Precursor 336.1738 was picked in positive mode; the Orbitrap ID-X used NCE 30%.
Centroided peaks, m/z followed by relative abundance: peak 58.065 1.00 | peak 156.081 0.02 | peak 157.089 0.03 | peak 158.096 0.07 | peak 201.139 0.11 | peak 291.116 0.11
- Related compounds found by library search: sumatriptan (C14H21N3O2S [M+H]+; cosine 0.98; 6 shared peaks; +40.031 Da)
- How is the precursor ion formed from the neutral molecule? [M+H]+
- Candidate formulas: C17H25N3O2S (-0.7 ppm), C10H25N9S2 (-2.7 ppm), C12H20F3N7O (-4.8 ppm); 16 CHNOPSFCl formulas within 5 ppm
- Give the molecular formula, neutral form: C17H25N3O2S
- Neutral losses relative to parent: C2H7N (dimethylamine or ethylamine) to 291.116
- Informative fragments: 58.065 = dimethyliminium
- What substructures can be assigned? tertiary amine, sulfonamide, benzene ring, indole, pyrrolidine
- Resolved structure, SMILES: CN(C)CCc1c[nH]c2ccc(CS(=O)(=O)N3CCCC3)cc12
- Proper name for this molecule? Almotriptan
